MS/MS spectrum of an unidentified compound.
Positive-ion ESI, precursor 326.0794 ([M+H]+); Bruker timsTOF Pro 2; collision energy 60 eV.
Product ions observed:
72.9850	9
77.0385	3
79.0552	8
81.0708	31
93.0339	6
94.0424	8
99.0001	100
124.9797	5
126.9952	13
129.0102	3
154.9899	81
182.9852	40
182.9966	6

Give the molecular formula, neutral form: C15H16ClNO5. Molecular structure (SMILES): O=C(NC1CCC(C(=O)O)CC1)c1cc(Cl)c2c(c1)OCO2.
